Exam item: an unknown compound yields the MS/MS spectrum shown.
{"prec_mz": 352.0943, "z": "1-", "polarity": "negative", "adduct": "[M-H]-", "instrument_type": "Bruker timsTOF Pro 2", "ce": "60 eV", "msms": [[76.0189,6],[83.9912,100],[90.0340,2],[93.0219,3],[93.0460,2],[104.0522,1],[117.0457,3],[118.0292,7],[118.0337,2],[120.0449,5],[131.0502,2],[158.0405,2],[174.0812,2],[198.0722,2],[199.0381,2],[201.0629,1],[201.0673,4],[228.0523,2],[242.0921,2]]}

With [M-H]- as the ion type, we get M = 352.0943 + 1.0073 = 353.1016.
Mass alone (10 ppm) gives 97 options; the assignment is C16H17F2N3O2S, error +1.8 ppm, RDBE 9.
Assigned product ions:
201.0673 C11H9N2O2-, loss of C5H7F2NS
120.0449 C7H6NO-, loss of C9H10F2N2OS
118.0292 C7H4NO-, loss of C9H12F2N2OS
83.9912 C3H2NS-, loss of C13H14F2N2O2
76.0189 C5H2N-, loss of C11H14F2N2O2S
Proposed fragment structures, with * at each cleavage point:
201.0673 *Oc1ccc(C(=O)NC2(*)CCCC2)cn1
83.9912 *c1nccs1
76.0189 *c1ccc(*)nc1
So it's n1ccsc1C1(NC(=O)c2ccc(OCC(F)F)nc2)CCCC1, which fits C16H17F2N3O2S.
